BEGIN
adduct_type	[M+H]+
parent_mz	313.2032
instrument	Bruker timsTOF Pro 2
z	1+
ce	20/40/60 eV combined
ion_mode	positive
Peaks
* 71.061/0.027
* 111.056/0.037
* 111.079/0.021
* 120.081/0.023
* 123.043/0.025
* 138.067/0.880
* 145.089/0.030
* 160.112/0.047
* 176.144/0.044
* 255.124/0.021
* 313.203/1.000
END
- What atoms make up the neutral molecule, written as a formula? C18H24N4O
- Major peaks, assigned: 176.144 C12H18N+, 160.112 C11H14N+, 138.067 C6H8N3O+
- Give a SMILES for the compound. Cc1nn(C)c(N)c1C(=O)N1CC(C(C)(C)C)c2ccccc21
